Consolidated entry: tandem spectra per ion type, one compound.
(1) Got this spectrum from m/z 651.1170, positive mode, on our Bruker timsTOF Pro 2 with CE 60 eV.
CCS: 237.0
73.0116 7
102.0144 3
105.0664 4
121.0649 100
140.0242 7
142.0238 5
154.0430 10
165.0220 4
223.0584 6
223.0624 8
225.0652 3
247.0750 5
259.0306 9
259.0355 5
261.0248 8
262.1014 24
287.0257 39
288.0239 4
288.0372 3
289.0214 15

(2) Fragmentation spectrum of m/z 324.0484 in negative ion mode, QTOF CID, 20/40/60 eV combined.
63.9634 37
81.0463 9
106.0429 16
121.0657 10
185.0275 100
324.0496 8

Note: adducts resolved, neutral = 325.0549 from 651.1170 as [2M+H]+; 325.0557 from 324.0484 as [M-H]-.
1. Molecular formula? C13H15N3O3S2
2. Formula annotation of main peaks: from the [M-H]- precursor, 185.0275 C8H9O3S-; 121.0657 C8H9O-; 63.9634 O2S-
3. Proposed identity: 5-[(3-methoxyphenyl)methanesulfonyl]-N-(prop-2-en-1-yl)-1,3,4-thiadiazol-2-amine
4. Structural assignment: C=CCNc1nnc(S(=O)(=O)Cc2cccc(OC)c2)s1
